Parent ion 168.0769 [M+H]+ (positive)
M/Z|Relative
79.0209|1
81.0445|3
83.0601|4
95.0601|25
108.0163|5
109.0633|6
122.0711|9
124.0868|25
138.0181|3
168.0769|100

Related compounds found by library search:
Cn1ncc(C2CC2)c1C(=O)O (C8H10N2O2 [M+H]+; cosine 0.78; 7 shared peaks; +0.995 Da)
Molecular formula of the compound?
C7H9N3O2
What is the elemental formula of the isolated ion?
C7H10N3O2+
Key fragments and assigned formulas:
124.0868 C6H10N3+; 122.0711 C6H8N3+; 109.0633 C5H7N3+
Best-matching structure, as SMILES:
CN(CC(=O)O)c1cnccn1
Instrument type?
Orbitrap ID-X
Energy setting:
20% (normalized)
